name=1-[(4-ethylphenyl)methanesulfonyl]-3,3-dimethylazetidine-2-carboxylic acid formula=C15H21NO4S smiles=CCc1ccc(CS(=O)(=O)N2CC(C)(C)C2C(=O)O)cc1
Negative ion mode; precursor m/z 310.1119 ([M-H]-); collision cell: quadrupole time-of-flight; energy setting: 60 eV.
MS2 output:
mz_values: [63.964, 72.011, 79.958, 99.045, 128.071]
intensity_values: [13, 40, 6, 96, 100]
annotation: ["O2S-", "C2H2NO2-", "O3S-", "C5H7O2-", "C6H10NO2-"]
